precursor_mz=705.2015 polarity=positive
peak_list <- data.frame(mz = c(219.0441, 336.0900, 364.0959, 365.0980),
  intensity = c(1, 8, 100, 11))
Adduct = [2M+Na]+
Formula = C15H15N7OS
Smiles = C1(Sc2nnnn2-c2ccccc2)CCN(c2cnn(C)c2)C1=O
Instrument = Bruker timsTOF Pro 2
Collision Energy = 20 eV
Ccs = 260.6
